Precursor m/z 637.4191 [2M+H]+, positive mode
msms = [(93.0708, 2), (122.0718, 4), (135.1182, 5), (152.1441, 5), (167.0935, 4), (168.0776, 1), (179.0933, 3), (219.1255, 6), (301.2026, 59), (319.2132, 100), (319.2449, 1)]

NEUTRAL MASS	318.2056
FORMULA	C17H26N4O2
PRECURSOR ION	C34H53N8O4+
SMILES	C1CCC(C2CCCN2C(=O)c2cc(C)nc(NC)n2)C(O)C1
INSTRUMENT	Bruker timsTOF Pro 2
COLLISION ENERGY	20/40/60 eV combined
CCS	251.4
